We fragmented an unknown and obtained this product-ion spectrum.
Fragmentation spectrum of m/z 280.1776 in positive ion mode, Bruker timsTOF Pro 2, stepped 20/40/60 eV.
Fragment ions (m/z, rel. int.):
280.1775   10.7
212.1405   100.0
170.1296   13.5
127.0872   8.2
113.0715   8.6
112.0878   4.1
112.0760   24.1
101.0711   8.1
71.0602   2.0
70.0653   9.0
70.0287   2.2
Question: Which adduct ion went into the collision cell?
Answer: [M+H]+
Question: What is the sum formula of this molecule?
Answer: C13H21N5O2
Question: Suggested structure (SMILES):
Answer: CC(=O)N1CCN(C(=O)NC(C)Cn2ccnc2)CC1
Question: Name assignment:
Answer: 4-acetyl-N-[1-(1H-imidazol-1-yl)propan-2-yl]piperazine-1-carboxamide
